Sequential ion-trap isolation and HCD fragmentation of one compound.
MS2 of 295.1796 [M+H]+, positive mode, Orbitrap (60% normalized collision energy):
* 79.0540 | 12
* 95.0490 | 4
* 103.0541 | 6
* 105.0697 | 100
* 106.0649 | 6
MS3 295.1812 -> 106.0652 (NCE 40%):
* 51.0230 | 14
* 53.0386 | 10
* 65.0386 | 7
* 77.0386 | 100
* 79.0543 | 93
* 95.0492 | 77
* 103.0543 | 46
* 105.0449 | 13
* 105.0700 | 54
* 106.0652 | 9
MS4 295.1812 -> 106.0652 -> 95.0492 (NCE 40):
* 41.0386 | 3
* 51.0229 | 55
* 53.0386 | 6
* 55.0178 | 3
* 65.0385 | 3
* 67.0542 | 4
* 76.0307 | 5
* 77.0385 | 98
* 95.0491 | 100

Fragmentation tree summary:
C19H23N2O+ -(C12H15NO)-> C7H8N+
Assigned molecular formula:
C19H22N2O
SMILES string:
Cc1ccccc1CN(C(=O)c1[nH]ccc1C1CC1)C1CC1
